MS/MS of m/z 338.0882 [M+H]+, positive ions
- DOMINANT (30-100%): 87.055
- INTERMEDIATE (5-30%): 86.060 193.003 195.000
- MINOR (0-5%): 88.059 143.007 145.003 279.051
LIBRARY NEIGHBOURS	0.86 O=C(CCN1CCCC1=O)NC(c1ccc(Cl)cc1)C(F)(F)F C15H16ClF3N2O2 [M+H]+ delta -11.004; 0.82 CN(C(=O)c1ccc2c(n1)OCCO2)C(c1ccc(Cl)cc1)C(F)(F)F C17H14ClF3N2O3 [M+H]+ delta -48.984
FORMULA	C13H15ClF3N3O2
SMILES	CC(=O)NCCNC(=O)NC(c1ccc(Cl)cc1)C(F)(F)F
INSTRUMENT	Bruker timsTOF Pro 2
COLLISION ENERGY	40 eV
CCS	174.9
